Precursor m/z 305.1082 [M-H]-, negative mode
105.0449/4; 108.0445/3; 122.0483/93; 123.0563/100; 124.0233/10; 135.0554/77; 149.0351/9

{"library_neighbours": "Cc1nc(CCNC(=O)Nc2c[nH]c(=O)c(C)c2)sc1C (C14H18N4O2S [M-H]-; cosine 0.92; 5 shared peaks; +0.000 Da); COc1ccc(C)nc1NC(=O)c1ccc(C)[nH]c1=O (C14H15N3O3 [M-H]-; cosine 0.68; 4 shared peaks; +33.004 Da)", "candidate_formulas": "C14H15F5N2 (-0.2 ppm), C14H18N4O2S (+1.4 ppm), C11H16F6N2O (-3.9 ppm), C13H22O6S (+5.8 ppm), C10H20F2O8 (+9.3 ppm); 42 CHNOPSFCl formulas within 10 ppm", "formula": "C14H18N4O2S", "fragments": "149.0351 C7H5N2O2-; 135.0554 C7H7N2O-; 124.0233 C6H6NS-; 123.0563 C6H7N2O-; 122.0483 C6H6N2O-", "smiles": "Cc1cnc(C(C)CNC(=O)Nc2c[nH]c(=O)c(C)c2)s1", "instrument": "Bruker timsTOF Pro 2", "collision_energy": "60 eV", "ccs": "167.4"}
